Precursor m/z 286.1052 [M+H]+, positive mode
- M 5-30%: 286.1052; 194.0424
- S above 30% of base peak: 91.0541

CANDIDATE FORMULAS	C9H20NO7P (+0.6 ppm), C14H14F3NO2 (+0.9 ppm), C7H14F3N7S (-1.5 ppm), C9H15ClF3N5 (+3.9 ppm), C17H13F2NO (+4.9 ppm); 19 CHNOPSFCl formulas within 5 ppm
FORMULA	C14H14F3NO2
DIAGNOSTIC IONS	91.0541 = benzyl/tropylium
SMILES	O=C(O)C12CN(Cc3ccccc3)CC1(C(F)(F)F)C2
INSTRUMENT	Orbitrap ID-X
COLLISION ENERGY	20% (normalized)
